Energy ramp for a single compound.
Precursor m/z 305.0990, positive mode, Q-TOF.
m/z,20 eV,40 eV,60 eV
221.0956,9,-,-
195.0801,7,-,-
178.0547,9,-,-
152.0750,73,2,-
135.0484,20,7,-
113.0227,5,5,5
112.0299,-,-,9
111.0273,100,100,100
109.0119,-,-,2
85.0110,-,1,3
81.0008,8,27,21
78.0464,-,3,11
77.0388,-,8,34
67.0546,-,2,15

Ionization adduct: [M+H]+. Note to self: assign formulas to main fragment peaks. 152.0750 C5H14NO2S+, 135.0484 C5H11O2S+, 111.0273 C6H7S+, 81.0008 CH5O2S+. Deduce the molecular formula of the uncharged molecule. C12H20N2O3S2. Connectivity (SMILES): CC(CCS(C)(=O)=O)NC(=O)NC(C)c1cccs1.
